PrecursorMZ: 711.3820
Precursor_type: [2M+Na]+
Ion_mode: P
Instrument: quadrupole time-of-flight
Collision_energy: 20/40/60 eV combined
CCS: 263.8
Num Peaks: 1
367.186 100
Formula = C17H24N6O2
